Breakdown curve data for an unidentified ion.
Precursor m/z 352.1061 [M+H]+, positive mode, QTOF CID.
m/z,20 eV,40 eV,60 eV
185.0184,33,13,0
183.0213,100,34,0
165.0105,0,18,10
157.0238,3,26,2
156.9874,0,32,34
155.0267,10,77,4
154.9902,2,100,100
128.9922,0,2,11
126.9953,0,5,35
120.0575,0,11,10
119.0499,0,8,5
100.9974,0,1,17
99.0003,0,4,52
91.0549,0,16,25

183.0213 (C9H8ClO2+) is most intense at low collision energy but is overtaken by 154.9902 (C7H4ClO2+) at high collision energy.
FRAGMENTS: 183.0213 C9H8ClO2+; 165.0105 C9H6ClO+; 155.0267 C8H8ClO+; 154.9902 C7H4ClO2+; 126.9953 C6H4ClO+; 99.0003 C5H4Cl+; 91.0549 C7H7+
FORMULA: C16H18ClN3O4
SMILES: CCOc1cc(Cl)ccc1C(=O)N1CC(O)CC1c1nc(C)no1
